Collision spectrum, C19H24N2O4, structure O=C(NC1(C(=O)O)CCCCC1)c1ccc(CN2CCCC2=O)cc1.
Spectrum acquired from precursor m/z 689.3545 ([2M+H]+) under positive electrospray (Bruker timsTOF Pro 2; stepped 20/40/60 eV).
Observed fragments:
mass	98.097	202.087	299.176	327.169	345.181	689.354
norm. int.	21	96	14	2	100	3
